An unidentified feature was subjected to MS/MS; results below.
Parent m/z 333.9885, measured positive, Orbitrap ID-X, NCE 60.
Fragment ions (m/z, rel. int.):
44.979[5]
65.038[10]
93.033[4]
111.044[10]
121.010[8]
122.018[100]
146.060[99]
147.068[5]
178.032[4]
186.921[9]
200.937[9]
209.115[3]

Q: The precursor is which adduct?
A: [M+H]+
Q: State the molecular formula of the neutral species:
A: C15H12BrNOS
Q: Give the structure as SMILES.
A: Brc1ccc(SCCc2nc3ccccc3o2)cc1
